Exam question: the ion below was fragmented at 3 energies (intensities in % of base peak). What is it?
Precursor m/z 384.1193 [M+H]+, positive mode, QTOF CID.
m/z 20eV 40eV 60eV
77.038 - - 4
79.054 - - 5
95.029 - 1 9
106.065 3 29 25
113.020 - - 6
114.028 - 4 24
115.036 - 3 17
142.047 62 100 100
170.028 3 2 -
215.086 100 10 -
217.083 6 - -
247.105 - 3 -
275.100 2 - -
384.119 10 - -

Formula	C17H19F2N3O3S
Smiles	c1(S(=O)(=O)N(C)C)cc(NC(=O)CNc2cc(F)cc(F)c2)ccc1C
